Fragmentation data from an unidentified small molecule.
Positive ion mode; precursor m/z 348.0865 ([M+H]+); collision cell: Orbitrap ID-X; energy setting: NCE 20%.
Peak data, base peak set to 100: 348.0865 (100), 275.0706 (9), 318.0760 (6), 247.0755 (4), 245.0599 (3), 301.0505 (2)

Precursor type [M+H]+; M(neutral) = 348.0865 - 1.0073 = 347.0792 Da.
Neutral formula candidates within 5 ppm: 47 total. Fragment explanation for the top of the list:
C20H13NO5 -0.4 ppm, 100%
C11H15FN5O5P -0.7 ppm, 100%
C12H15ClFN5O4 -1.3 ppm, 100%
C9H18FN3O8S -1.8 ppm, 100%
Fragment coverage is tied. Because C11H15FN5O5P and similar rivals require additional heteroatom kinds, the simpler C20H13NO5 is chosen (-0.4 ppm; RDBE 15).
Assigned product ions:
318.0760 C19H12NO4+, loss of formaldehyde (CH2O)
275.0706 C18H11O3+, loss of C2H3NO2
247.0755 C17H11O2+, loss of C3H3NO3
245.0599 C17H9O2+, loss of C3H5NO3
So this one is Helioxanthin derivative 5-4-2, C20H13NO5, with SMILES O=C1NCc2c1cc1ccc3c(c1c2-c1ccc2c(c1)OCO2)OCO3.
